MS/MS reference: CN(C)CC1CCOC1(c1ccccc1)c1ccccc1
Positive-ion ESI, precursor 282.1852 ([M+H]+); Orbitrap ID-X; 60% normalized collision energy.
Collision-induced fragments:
strong (>30%): 58.0650
medium (5-30%): 55.0542 105.0334
weak (<5%): 42.0338 91.0541
